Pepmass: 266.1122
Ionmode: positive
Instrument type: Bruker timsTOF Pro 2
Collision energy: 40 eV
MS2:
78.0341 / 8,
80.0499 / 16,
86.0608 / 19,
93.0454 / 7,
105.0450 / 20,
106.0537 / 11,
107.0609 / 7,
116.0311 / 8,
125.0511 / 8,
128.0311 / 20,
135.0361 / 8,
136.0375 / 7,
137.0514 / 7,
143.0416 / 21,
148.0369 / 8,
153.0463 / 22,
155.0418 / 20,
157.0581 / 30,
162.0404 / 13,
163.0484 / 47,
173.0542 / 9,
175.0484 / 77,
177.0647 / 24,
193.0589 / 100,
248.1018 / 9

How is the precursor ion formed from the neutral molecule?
[M+H]+
Neutral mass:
265.1038
What's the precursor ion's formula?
C10H15F3N3O2+
Identify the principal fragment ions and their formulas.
193.0589 C7H8F3N2O+, 175.0484 C7H6F3N2+, 163.0484 C6H6F3N2+
What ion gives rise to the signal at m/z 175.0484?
C7H6F3N2+
Loss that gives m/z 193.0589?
C3H7NO
Formula:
C10H14F3N3O2
Degrees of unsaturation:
4
Please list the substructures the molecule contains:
amide, alcohol, pyrazole, trifluoromethyl
Putative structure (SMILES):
CCNC(=O)Cn1cc(CCO)c(C(F)(F)F)n1
Any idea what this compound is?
N-ethyl-2-[4-(2-hydroxyethyl)-3-(trifluoromethyl)-1H-pyrazol-1-yl]acetamide
